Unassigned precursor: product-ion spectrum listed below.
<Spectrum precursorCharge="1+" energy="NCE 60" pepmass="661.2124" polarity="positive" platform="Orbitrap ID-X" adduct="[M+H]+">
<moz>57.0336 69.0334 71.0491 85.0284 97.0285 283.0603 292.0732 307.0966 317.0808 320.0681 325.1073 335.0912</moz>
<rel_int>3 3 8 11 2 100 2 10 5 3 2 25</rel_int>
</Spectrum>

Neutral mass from [M+H]+: 661.2124 - 1.0073 = 660.2051 Da.
Only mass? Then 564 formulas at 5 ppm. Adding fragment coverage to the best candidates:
C32H35F3N4O4S2 -0.1 ppm, 100%
C30H32N10O4S2 +0.3 ppm, 100%
C32H36O15 -0.4 ppm, 100%
Rather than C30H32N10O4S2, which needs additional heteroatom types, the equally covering C32H36O15 is selected (-0.4 ppm, RDBE 15).
Which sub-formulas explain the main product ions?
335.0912 C20H15O5+, loss of C12H22O10
320.0681 C19H12O5+, loss of C13H25O10
317.0808 C20H13O4+, loss of C12H24O11
307.0966 C19H15O4+, loss of C13H22O11
283.0603 C16H11O5+, loss of C16H26O10
85.0284 C4H5O2+, loss of C28H32O13
71.0491 C4H7O+, loss of C28H30O14
Record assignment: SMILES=CC1OC(OCC2OC(OCC3(C)C=Cc4c(cc5occ(-c6ccc(O)cc6)c(=O)c5c4O)O3)C(O)C(O)C2O)C(O)C(O)C1O; formula=C32H36O15
Into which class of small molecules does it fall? Phenylpropanoids and polyketides > Isoflavonoids > Isoflavans
